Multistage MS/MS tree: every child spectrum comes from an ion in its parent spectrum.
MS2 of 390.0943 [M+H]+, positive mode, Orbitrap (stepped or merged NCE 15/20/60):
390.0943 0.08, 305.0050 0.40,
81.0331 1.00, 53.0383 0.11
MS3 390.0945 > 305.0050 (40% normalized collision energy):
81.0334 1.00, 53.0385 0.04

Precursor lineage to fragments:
C18H20N3O3S2+ -(C5H11N)-> C13H9N2O3S2+
Formula	C18H19N3O3S2
Smiles	O=C(CSc1nc2ccsc2c(=O)n1Cc1ccco1)NC1CCCC1
